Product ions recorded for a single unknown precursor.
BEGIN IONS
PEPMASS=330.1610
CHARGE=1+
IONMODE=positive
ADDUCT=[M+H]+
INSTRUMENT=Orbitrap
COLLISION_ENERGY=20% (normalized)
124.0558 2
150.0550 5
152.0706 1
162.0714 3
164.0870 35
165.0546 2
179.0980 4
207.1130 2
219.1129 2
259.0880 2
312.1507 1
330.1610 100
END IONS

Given [M+H]+, one obtains M = 330.1610 - 1.0073 = 329.1537 Da.
Mass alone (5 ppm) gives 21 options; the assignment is C18H20FN3O2, error -0.7 ppm, RDBE 10.
Given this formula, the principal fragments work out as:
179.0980 C10H12FN2+, loss of C8H9NO2
164.0870 C10H11FN+, loss of C8H10N2O2
150.0550 C8H8NO2+, loss of C10H13FN2
Putative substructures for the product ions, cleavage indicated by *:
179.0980 *NC1CCN(c2ccccc2F)C1
164.0870 *C1CCN(c2ccccc2F)C1
150.0550 *C(=O)c1cc(CC)[nH]c(=O)c1
Hence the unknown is C1(NC(=O)c2cc(CC)[nH]c(=O)c2)CCN(c2ccccc2F)C1, corresponding to C18H20FN3O2.
